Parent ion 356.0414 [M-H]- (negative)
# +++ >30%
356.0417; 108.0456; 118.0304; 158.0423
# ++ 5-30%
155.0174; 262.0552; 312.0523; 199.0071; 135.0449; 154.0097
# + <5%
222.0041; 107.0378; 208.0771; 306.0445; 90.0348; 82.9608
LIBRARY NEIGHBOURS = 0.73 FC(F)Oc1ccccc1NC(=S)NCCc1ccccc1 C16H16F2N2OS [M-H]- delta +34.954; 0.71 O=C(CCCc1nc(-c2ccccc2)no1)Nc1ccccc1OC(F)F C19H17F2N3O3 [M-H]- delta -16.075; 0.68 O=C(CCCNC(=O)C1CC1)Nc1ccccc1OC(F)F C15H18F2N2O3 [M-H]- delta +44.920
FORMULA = C15H13F2NO5S
FRAGMENTS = 262.0552 C13H12NO3S-, 158.0423 C7H6F2NO-, 155.0174 C7H7O2S-, 118.0304 C7H4NO-, 108.0456 C6H6NO-
GROUPS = carboxylic acid; aniline nitrogen; sulfonamide; benzene ring
SMILES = Cc1ccc(C(=O)O)cc1S(=O)(=O)Nc1ccccc1OC(F)F
INSTRUMENT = Bruker timsTOF Pro 2
COLLISION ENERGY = 20/40/60 eV combined
CCS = 171.2
